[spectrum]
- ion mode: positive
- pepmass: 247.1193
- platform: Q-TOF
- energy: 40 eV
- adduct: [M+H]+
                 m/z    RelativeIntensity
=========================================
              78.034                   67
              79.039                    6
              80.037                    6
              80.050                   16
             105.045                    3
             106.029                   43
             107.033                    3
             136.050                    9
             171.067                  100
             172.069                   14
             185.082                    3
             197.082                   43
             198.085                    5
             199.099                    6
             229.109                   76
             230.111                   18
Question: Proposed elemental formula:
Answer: C12H14N4O2
Question: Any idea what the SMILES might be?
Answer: c1cn(CCOC)nc1NC(=O)c1cccnc1
Question: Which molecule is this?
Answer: N-[1-(2-methoxyethyl)-1H-pyrazol-3-yl]pyridine-3-carboxamide
